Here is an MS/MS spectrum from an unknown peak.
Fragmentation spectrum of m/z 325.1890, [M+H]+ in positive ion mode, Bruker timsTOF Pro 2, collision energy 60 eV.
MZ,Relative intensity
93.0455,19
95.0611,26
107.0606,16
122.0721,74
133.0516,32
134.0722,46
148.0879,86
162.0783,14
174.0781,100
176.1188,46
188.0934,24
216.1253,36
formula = C16H20N8
smiles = n1nc(N2CCCC(Nc3ncnc4c3cnn4C)C2)ccc1C
